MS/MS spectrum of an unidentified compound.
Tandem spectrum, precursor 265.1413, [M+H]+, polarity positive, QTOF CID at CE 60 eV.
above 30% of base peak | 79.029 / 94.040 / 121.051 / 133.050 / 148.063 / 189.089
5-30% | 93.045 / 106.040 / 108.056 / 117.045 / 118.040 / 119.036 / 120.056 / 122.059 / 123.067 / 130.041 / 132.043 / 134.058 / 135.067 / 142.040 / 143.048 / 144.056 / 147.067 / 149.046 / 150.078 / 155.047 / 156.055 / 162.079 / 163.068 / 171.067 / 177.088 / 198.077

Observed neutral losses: C4H8O2 (C4H8O2) to 177.088. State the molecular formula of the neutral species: C11H16N6O2. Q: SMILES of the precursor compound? COC1CN(c2nc(N)nc3c2cnn3C)CC1O.
